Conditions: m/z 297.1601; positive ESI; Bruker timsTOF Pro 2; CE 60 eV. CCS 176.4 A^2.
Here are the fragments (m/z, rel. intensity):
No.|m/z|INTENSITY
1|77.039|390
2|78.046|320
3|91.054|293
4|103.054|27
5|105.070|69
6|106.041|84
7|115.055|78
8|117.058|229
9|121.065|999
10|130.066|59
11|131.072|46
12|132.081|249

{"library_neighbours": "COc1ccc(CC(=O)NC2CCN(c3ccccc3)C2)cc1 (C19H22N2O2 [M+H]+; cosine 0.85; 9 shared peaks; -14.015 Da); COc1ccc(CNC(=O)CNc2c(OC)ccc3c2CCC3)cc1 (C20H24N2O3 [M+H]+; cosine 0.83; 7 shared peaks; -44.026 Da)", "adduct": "[M+H]+", "candidate_formulas": "C11H20N8S (-1.1 ppm), C18H20N2O2 (+1.2 ppm), C15H21FN2O3 (-2.7 ppm), C10H25ClN6S (-7.3 ppm), C11H25FN4S2 (+8.0 ppm); 24 CHNOPSFCl formulas within 10 ppm", "formula": "C18H20N2O2", "precursor_ion": "C18H21N2O2+", "groups": "amide; methoxy; aniline nitrogen; benzene ring", "smiles": "COc1ccc(CNC(=O)CN2CCc3ccccc32)cc1"}
